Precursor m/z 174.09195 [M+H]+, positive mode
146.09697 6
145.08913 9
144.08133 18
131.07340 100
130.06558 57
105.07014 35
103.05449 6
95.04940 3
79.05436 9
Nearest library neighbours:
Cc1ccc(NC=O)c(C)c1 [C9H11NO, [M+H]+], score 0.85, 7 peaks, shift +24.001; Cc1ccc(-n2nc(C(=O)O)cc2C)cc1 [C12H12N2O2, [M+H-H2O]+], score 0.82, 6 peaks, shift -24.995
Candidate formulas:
C8H12FNO2 (-3.1 ppm), C11H11NO (+3.5 ppm)
MolecularFormula:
C11H11NO
What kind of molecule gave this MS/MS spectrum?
Organoheterocyclic compounds / Indoles and derivatives
Tentative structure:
Cc1cccc2c(C=O)cn(C)c12
Name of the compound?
1,7-dimethyl-1H-indole-3-carbaldehyde
MS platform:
Orbitrap ID-X
CE:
NCE 60
